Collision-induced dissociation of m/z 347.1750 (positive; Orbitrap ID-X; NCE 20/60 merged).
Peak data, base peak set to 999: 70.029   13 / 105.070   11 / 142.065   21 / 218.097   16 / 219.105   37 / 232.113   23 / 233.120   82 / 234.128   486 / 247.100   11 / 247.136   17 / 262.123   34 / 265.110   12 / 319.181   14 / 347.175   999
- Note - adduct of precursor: [M+H]+
- Molecular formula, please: C22H22N2O2
- What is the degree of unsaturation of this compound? 13
- Give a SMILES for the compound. Cc1ccc(-c2cc(C(=O)N3CCOCC3)c3cccc(C)c3n2)cc1
